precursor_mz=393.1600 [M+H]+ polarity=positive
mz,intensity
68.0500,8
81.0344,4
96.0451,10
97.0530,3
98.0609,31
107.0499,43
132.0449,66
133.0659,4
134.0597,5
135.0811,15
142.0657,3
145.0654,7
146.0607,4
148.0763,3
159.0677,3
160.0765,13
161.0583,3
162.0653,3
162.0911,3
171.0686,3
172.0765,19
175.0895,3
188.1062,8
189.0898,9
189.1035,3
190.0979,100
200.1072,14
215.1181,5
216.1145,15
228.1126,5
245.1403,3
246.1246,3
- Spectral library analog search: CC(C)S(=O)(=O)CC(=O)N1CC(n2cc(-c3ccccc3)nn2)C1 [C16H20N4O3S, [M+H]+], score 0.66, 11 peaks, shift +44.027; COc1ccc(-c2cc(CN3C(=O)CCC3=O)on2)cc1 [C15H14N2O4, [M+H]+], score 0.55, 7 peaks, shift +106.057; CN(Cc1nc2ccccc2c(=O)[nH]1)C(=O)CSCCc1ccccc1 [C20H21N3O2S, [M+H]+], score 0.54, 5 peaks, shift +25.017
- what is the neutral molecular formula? C18H24N4O4S
- Give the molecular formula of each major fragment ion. 228.1126 C13H14N3O+, 216.1145 C12H14N3O+, 215.1181 C13H15N2O+, 190.0979 C10H12N3O+, 107.0499 C7H7O+, 98.0609 C5H8NO+, 96.0451 C5H6NO+, 68.0500 C4H6N+
- Neutral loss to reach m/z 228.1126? C5H11NO3S
- What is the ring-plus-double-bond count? 9
- Structural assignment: n1nc(-c2ccc(OCC)cc2)cn1C1CN(C(=O)CS(=O)(=O)C(C)C)C1
- Instrument: Bruker timsTOF Pro 2
- Energy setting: 40 eV
- CCS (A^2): 196.9
